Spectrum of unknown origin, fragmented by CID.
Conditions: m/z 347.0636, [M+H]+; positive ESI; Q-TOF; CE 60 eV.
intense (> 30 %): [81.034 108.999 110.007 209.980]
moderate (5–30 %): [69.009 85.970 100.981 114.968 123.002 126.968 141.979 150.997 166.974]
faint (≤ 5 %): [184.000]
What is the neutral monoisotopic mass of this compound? 346.0558. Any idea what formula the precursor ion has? C15H15N4O2S2+. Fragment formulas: 209.980 C7H4N3OS2+; 184.000 C6H6N3S2+; 166.974 C6H3N2S2+; 81.034 C5H5O+. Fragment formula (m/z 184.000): C6H6N3S2+. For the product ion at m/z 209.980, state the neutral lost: C8H11NO. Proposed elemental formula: C15H14N4O2S2. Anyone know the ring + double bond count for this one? 11. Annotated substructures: urea, furan, thiophene. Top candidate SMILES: C(c1ccoc1)N(C(=O)Nc1nnc(-c2ccsc2)s1)C1CC1.
